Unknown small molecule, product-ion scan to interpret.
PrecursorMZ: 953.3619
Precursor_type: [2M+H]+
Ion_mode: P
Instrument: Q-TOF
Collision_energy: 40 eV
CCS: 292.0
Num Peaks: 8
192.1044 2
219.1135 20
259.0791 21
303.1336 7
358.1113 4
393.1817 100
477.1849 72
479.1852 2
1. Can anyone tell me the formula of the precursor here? C54H57N4O8S2+
2. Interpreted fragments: 393.1817 C23H25N2O4+; 259.0791 C15H15O2S+; 219.1135 C12H15N2O2+
3. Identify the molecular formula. C27H28N2O4S
4. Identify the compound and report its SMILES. COc1cc2c(cc1OC)C(c1cccs1)N(C(=O)C1CC(=O)N(Cc3ccccc3)C1)CC2
